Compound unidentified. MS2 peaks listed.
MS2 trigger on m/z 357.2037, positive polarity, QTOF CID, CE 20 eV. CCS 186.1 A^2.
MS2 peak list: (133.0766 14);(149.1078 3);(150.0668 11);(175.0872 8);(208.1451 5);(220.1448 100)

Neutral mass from [M+H]+: 357.2037 - 1.0073 = 356.1964 Da.
49 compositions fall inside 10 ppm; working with C18H24N6O2 (+1.0 ppm; RDBE 10).
My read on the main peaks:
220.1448 C12H18N3O+, loss of C6H7N3O
208.1451 C11H18N3O+, loss of C7H7N3O
175.0872 C10H11N2O+, loss of C8H14N4O
150.0668 C7H8N3O+, loss of C11H17N3O
149.1078 C9H13N2+, loss of C9H12N4O2
133.0766 C8H9N2+, loss of C10H16N4O2
Product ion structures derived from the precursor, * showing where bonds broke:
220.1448 *CC1CCC(=O)N(CC)C1c1cnn(C)c1
208.1451 *C1CCC(=O)N(CC)C1c1cnn(C)c1
150.0668 *CNC(=O)c1ccc(C)nn1
Our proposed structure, CCN1C(=O)CCC(CNC(=O)c2ccc(C)nn2)C1c1cnn(C)c1, matches the formula C18H24N6O2.
